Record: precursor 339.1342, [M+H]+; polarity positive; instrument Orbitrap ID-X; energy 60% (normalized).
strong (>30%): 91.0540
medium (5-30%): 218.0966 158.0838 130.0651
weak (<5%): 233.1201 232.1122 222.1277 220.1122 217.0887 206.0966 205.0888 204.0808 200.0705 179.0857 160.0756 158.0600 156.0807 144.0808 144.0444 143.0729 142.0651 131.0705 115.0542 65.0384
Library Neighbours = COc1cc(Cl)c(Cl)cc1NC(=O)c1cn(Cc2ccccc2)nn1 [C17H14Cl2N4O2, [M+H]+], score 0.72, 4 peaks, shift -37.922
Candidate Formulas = C19H18N2O4 (+0.8 ppm), C17H20F2N2OS (+1.4 ppm), C7H18F4N8OS (+2.6 ppm), C20H14N6 (-3.2 ppm), C20H19FN2S (+4.8 ppm); 34 CHNOPSFCl formulas within 5 ppm
Formula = C19H18N2O4
Fragments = 158.0838 C10H10N2+; 130.0651 C9H8N+; 91.0540 C7H7+
Diagnostic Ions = 130.0651 = indolylmethyl (quinolinium); 91.0540 = benzyl/tropylium
Groups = carboxylic acid; carbamate; benzene ring; indole
Smiles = O=C(NC(Cc1c[nH]c2ccccc12)C(=O)O)OCc1ccccc1
